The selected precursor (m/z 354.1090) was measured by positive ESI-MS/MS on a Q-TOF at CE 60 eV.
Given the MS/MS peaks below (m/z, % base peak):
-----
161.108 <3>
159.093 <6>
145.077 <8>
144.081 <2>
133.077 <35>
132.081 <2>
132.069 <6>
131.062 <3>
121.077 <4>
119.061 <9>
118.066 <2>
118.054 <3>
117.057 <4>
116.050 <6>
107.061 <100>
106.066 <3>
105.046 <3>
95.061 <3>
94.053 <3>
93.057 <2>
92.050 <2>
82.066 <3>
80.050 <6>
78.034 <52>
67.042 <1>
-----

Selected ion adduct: [M+H]+. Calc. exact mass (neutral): 353.1010. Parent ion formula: C16H18F2N3O2S+. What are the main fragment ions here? 117.057 C8H7N+; 80.050 C5H6N+; 78.034 C5H4N+. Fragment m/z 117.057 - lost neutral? C8H11F2N2O2S. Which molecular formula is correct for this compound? C16H17F2N3O2S. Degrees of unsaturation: 9. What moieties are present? aniline nitrogen; sulfonamide; benzene ring; pyridine; piperidine; aryl fluoride. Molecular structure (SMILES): O=S(=O)(NC1CCN(c2ccccn2)CC1)c1c(F)cccc1F.
